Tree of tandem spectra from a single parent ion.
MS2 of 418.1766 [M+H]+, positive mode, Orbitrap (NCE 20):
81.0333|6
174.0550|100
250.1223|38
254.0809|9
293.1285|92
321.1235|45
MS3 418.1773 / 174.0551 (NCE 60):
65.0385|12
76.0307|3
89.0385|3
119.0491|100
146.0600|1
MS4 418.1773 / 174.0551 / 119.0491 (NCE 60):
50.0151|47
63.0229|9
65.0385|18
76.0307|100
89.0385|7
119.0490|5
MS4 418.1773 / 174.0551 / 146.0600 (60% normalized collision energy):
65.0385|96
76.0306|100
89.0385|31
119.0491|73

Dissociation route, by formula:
C24H24N3O4+, minus C14H16N2O2 gives C10H8NO2+, minus C2HNO gives C8H7O+
C24H24N3O4+, minus C14H16N2O2 gives C10H8NO2+, minus CO gives C9H8NO+
{"formula": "C24H23N3O4", "smiles": "COc1ccc2cc(C(=O)NC(Cc3ccccc3)C(=O)NCc3ccco3)[nH]c2c1"}
